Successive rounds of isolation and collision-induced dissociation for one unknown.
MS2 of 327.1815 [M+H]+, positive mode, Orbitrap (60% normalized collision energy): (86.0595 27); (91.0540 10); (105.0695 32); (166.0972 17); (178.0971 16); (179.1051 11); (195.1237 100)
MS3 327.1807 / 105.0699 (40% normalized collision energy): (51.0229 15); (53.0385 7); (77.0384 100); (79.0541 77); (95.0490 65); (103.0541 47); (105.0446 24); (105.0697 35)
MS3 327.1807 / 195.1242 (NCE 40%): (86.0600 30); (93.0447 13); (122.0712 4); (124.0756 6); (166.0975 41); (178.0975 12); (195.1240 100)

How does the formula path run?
C18H23N4O2+, minus C10H14N4O2 gives C8H9+
C18H23N4O2+, minus C9H8O gives C9H15N4O+
1. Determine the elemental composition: C18H22N4O2
2. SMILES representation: O=C(CCc1ccccc1)NCc1nccc(N2CCOCC2)n1
